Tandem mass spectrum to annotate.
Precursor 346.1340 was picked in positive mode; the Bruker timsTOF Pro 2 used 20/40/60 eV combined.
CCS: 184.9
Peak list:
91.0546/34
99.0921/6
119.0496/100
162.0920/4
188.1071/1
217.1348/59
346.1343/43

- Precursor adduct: [M+H]+
- What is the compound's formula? C16H19N5O2S
- Structure, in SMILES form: Cc1ccc(C(=O)N2CCN(CC(=O)Nc3nncs3)CC2)cc1
